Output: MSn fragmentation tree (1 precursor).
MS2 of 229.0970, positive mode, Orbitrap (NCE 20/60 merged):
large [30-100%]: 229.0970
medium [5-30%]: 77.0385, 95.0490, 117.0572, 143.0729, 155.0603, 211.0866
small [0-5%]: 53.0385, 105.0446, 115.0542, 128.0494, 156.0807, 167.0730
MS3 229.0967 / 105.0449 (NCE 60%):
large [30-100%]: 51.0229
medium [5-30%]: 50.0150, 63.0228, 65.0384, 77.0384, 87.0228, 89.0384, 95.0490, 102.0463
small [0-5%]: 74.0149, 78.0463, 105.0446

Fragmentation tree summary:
C13H13N2O2+, minus C7H8O2 gives C6H5N2+
adduct	[M+H]+
formula	C13H12N2O2
smiles	O=C(O)c1nn(-c2ccccc2)c2c1CCC2
